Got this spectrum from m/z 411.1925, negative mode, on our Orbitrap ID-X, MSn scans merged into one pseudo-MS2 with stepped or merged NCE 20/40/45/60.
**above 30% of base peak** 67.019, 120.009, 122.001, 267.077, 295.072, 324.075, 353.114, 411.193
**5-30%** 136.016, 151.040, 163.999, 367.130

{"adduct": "[M-H]-", "formula": "C23H28N2O5", "smiles": "N(C(=O)c1cc(OCC)c(OCC)c(OCC)c1)c1cccc(N2CCCC2=O)c1", "name": "3,4,5-triethoxy-N-[3-(2-oxopyrrolidin-1-yl)phenyl]benzamide"}
